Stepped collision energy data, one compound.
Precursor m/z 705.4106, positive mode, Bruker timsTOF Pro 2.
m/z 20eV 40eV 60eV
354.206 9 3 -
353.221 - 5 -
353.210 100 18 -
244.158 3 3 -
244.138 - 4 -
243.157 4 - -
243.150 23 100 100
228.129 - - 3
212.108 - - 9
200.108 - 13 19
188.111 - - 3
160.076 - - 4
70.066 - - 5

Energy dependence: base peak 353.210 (C19H25N6O+) at low CE -> 243.150 (C15H19N2O+) at high CE.
{"adduct": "[2M+H]+", "formula": "C19H24N6O", "smiles": "COc1ccc2[nH]cc(C3CCN(Cc4nnnn4C4CC4)CC3)c2c1"}
